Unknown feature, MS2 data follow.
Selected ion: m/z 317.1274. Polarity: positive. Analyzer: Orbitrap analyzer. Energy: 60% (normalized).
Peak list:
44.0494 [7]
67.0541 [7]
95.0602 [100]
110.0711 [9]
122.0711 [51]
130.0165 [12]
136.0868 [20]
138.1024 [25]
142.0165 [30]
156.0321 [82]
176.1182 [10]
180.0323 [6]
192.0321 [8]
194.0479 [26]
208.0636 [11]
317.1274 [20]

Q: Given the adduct [M+H]+, what is the neutral mass? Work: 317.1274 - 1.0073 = 316.1201 Da.
At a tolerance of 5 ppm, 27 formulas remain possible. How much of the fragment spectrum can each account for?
C15H17ClN6 -0.6 ppm, 100%
C12H20N4O4S -1.3 ppm, 100%
C11H18FN6O2P -3.7 ppm, 100%
Coverage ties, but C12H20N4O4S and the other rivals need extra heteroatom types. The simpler C15H17ClN6 is right (-0.6 ppm; RDBE 10).
Proposed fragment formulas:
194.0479 C9H9ClN3+, loss of C6H9N3
156.0321 C6H7ClN3+, loss of C9H11N3
142.0165 C5H5ClN3+, loss of C10H13N3
138.1024 C7H12N3+, loss of C8H6ClN3
136.0868 C7H10N3+, loss of C8H8ClN3
122.0711 C6H8N3+, loss of C9H10ClN3
95.0602 C5H7N2+, loss of C10H11ClN4
Parts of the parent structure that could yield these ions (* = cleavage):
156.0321 *CN(C*)c1ncc(Cl)cn1
138.1024 *CN(C*)c1ccc(C)nn1
136.0868 *CN(C*)c1ccc(C)nn1
95.0602 *c1ccc(C)nn1
Candidate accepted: Cc1ccc(N2CC3CN(c4ncc(Cl)cn4)CC3C2)nn1, C15H17ClN6.
